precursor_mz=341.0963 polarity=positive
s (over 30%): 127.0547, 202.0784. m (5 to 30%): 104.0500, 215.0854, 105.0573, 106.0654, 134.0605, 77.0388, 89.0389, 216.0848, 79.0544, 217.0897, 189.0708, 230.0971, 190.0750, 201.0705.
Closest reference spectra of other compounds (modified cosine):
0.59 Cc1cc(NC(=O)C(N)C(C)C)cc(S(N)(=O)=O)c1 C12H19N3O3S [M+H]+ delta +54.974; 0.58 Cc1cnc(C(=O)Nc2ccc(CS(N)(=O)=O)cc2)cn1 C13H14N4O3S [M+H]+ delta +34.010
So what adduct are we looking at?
[M+H]+
From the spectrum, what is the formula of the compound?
C18H16N2O3S
Putative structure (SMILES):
NC(=O)c1cccc(CNS(=O)(=O)c2cccc3ccccc23)c1
Which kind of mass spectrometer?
Bruker timsTOF Pro 2
Energy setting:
60 eV
Collision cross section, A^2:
178.1
